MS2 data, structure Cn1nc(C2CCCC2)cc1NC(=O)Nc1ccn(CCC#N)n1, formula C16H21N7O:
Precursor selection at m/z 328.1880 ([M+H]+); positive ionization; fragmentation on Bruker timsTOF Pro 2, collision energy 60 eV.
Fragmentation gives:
124.0509 → 100
192.1136 → 35
96.0557 → 18
84.0560 → 16
136.0505 → 6
98.0719 → 4
81.0449 → 2
CCS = 182.6
